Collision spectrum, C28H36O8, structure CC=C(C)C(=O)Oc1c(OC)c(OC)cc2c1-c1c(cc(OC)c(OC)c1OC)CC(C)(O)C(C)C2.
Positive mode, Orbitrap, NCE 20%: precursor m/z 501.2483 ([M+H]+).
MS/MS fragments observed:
strong (>30%): 401.1958 [C23H29O6+]
medium (5-30%): 83.0488 [C5H7O+] 337.1434 [C21H21O4+] 345.1332 [C19H21O6+] 359.1485 [C20H23O6+] 369.1694 [C22H25O5+] 370.1772 [C22H26O5+] 483.2371 [C28H35O7+]
